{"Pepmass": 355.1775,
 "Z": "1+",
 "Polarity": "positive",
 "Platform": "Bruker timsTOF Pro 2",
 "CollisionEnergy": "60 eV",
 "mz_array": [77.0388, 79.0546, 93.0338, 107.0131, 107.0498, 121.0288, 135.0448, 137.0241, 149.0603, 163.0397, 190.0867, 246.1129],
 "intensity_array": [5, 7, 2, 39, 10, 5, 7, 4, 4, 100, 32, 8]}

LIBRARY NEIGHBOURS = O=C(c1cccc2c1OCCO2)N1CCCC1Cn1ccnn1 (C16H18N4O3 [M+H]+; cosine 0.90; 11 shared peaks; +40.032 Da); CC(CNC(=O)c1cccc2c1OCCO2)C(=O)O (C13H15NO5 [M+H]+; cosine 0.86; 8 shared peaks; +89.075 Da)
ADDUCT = [M+H]+
CANDIDATE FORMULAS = C18H30Cl2F2 (+2.7 ppm), C19H22N4O3 (+2.9 ppm), C14H28FN2O5P (-5.0 ppm), C16H26N4O3S (-6.6 ppm), C17H21F3N4O (+9.8 ppm); 52 CHNOPSFCl formulas within 10 ppm
FORMULA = C19H22N4O3
SMILES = O=C(c1cccc2c1OCCO2)N1CCCC1Cn1cc(C2CC2)nn1
